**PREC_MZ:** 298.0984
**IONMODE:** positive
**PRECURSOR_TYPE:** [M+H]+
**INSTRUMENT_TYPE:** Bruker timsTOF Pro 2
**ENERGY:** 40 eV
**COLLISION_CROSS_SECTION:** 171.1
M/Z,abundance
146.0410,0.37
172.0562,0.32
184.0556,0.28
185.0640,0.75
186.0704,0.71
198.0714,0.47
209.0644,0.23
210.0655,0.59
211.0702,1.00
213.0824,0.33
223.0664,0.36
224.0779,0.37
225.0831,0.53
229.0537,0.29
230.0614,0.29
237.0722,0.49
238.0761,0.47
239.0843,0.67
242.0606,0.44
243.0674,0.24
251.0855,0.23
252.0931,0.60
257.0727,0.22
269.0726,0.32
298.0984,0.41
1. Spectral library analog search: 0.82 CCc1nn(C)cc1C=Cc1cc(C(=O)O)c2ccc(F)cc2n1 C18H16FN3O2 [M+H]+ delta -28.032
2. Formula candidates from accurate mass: C16H12FN3O2 (-0.8 ppm), C11H13ClFN7 (+2.1 ppm), C10H17ClFN3O4 (+6.6 ppm); 37 CHNOPSFCl formulas within 10 ppm
3. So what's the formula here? C16H12FN3O2
4. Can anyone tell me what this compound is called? 7-fluoro-2-[2-(1-methyl-1H-pyrazol-5-yl)ethenyl]quinoline-4-carboxylic acid
5. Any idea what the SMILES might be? c1(C(=O)O)cc(C=Cc2ccnn2C)nc2cc(F)ccc12
